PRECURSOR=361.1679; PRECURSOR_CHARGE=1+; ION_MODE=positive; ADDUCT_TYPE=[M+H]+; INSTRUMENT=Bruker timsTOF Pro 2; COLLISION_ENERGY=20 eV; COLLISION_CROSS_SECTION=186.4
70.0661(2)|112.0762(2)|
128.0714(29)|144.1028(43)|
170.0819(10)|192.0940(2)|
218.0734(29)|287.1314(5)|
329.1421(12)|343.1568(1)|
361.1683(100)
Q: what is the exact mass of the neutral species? 360.1598. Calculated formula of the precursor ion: C18H22FN4O3+. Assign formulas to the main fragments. 218.0734 C11H9FN3O+; 144.1028 C7H14NO2+; 128.0714 C6H10NO2+. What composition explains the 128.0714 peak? C6H10NO2+. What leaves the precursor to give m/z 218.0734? C7H13NO2. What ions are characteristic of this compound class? 70.0661 = pyrrolinium (proline/pyrrolidine immonium). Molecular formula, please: C18H21FN4O3. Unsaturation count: 10. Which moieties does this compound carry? ester, methoxy, urea, benzene ring, pyrrolidine, pyrazole, aryl fluoride. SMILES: COC(=O)CC1CCCN1C(=O)Nc1cc(-c2ccc(F)cc2)n(C)n1.
